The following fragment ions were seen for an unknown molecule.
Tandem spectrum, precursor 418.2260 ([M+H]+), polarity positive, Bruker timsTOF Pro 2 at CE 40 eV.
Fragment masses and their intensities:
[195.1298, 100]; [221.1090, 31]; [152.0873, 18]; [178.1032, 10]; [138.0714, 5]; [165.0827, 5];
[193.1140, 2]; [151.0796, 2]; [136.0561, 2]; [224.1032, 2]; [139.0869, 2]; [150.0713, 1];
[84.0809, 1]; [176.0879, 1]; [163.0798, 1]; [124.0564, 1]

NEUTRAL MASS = 417.2176
PRECURSOR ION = C21H29FN5O3+
FRAGMENTS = 221.1090 C12H14FN2O+, 195.1298 C11H16FN2+, 178.1032 C11H13FN+, 152.0873 C9H11FN+, 138.0714 C8H9FN+
FORMULA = C21H28FN5O3
RDBE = 10
SMILES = c1cc(F)cc(N2CCN(C(=O)NCC3CCCC34NC(=O)N(C)C4=O)C(C)C2)c1
